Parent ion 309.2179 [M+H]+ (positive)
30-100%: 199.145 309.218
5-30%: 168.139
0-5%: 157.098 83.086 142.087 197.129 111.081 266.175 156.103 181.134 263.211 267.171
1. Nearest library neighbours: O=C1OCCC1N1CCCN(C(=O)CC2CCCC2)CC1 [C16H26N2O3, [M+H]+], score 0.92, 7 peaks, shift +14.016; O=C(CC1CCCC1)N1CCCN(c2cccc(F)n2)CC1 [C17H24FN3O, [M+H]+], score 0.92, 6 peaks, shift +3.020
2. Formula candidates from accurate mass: C17H28N2O3 (+2.0 ppm), C15H30F2N2S (+2.7 ppm), C15H25FN6 (-6.0 ppm), C12H26F2N6O (-9.7 ppm); 15 CHNOPSFCl formulas within 10 ppm
3. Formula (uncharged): C17H28N2O3
4. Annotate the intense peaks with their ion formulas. 199.145 C10H19N2O2+; 168.139 C10H18NO+; 157.098 C7H13N2O2+
5. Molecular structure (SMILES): CC1CC(N2CCCN(C(=O)CC3CCCC3)CC2)C(=O)O1
6. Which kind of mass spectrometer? Bruker timsTOF Pro 2
7. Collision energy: 20 eV
8. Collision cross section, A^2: 173.6
